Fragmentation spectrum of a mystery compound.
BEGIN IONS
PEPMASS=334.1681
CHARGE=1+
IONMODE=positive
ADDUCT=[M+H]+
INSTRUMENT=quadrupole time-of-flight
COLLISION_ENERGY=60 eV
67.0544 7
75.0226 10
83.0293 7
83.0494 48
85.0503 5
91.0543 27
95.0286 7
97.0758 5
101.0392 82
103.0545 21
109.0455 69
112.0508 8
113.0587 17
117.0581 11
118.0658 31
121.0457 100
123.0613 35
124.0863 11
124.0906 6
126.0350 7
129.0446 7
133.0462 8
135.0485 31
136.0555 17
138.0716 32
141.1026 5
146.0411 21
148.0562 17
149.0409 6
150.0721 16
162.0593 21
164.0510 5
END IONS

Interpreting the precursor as [M+H]+ gives M = 334.1681 - 1.0073, i.e. 333.1608 Da.
37 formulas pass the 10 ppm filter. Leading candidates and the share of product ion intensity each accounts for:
C16H20FN5O2 +2.2 ppm, 99%
C11H18F3N9 -8.7 ppm, 94%
C14H19F4N5 +9.5 ppm, 93%
C21H20FN3 -9.9 ppm, 94%
The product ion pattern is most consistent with C16H20FN5O2 (mass error +2.2 ppm, RDBE 9).
Reading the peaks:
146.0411 C9H5FN+, loss of C7H16N4O2
138.0716 C8H9FN+, loss of C8H12N4O2
135.0485 C8H6FN+, loss of C8H15N4O2
123.0613 C8H8F+, loss of C8H13N5O2
121.0457 C8H6F+, loss of C8H15N5O2
109.0455 C7H6F+, loss of C9H15N5O2; fluorobenzyl
103.0545 C8H7+, loss of C8H14FN5O2
91.0543 C7H7+, loss of C9H14FN5O2; benzyl/tropylium
83.0494 C5H7O+, loss of C11H14FN5O
Q: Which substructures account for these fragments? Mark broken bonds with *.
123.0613 *C(*)Cc1cccc(F)c1
121.0457 *C(*)Cc1cccc(F)c1
109.0455 *Cc1cccc(F)c1
91.0543 *Cc1cccc(*)c1
Final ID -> Cc1nnnn1C(Cc1cccc(F)c1)C(=O)NCC1CCOC1 | C16H20FN5O2
